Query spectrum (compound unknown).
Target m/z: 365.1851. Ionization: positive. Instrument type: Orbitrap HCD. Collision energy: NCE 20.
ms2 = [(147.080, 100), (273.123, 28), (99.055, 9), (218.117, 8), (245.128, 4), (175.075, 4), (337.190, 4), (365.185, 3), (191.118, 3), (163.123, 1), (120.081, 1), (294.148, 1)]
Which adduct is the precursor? [M+H]+. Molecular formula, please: C22H24N2O3. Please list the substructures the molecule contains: amide, lactam, methoxy, benzene ring, piperazine. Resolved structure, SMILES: COc1ccc2c(c1)C(C(=O)N1CCNC(=O)C1c1ccccc1C)CC2.
